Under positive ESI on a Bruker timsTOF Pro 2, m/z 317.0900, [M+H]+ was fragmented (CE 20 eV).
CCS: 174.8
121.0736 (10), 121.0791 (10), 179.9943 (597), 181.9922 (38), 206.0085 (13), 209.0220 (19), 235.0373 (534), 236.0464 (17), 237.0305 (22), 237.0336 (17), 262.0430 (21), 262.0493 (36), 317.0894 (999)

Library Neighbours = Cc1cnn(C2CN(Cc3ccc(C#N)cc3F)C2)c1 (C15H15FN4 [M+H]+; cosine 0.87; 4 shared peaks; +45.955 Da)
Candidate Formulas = C12H17FN4OS2 (-0.2 ppm), C8H14F2N4O7 (-1.0 ppm), C7H9F5N8O (+2.5 ppm), C15H16N4S2 (+3.4 ppm), C14H15F3N2OS (-9.5 ppm); 67 CHNOPSFCl formulas within 10 ppm
Formula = C15H16N4S2
Fragments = 235.0373 C11H11N2S2+; 179.9943 C8H6NS2+
Groups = tertiary amine, thiophene, pyrazole, thiazole
Smiles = Cc1cnn(C2CN(Cc3csc(-c4cccs4)n3)C2)c1
